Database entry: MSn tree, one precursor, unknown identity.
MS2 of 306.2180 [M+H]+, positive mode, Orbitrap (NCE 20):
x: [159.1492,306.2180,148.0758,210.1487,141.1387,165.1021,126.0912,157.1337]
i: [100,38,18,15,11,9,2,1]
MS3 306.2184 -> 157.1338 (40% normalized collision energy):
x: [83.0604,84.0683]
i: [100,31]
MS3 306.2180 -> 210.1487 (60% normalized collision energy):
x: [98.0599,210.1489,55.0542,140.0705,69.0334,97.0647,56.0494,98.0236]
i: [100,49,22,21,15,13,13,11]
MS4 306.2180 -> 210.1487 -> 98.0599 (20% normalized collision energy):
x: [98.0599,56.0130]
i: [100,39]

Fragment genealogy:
C17H28N3O2+ -(C9H11NO)-> C8H17N2O+
Question: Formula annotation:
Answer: C17H27N3O2
Question: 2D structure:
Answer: CC(C)(O)CN1CCN(C(=O)c2cc3c([nH]2)CCCC3)CC1
